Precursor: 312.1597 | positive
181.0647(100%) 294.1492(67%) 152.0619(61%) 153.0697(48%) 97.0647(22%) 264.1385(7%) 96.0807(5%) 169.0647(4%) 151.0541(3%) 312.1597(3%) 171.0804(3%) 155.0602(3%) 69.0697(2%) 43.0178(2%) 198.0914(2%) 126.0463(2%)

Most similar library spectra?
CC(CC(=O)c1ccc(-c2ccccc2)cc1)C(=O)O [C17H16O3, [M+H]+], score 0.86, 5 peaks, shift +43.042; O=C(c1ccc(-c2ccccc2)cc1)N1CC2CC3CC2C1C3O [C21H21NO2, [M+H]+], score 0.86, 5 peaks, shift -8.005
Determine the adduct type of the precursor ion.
[M+H]+
Exact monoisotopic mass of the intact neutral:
311.1521
Candidate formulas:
C19H21NO3 (+0.9 ppm), C12H27ClN3O2P (-1.7 ppm), C9H22FN7O2S (-5.0 ppm); 14 CHNOPSFCl formulas within 5 ppm
State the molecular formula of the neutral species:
C19H21NO3
Key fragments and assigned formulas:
294.1492 C19H20NO2+; 264.1385 C18H18NO+; 181.0647 C13H9O+; 153.0697 C12H9+; 152.0619 C12H8+; 151.0541 C12H7+; 97.0647 C6H9O+; 96.0807 C6H10N+
Output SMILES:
O=C(NCC1(O)CCOCC1)c1ccc(-c2ccccc2)cc1
Which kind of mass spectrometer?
Orbitrap ID-X, MSn scans merged into one pseudo-MS2
CE:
merged NCE 15/20/40/60
